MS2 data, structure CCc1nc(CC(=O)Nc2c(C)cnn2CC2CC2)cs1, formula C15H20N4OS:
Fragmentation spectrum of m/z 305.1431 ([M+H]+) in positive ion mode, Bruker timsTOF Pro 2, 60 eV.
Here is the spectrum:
70.9959 , 0.76 | 81.0452 , 0.18 C4H5N2+ | 91.0545 , 0.05 | 98.0719 , 1.00 C4H8N3+
110.0719 , 0.15 C5H8N3+ | 124.0510 , 0.06 C5H6N3O+ | 126.0377 , 0.67 C6H8NS+ | 154.0330 , 0.06 C7H8NOS+
CCS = 174.3
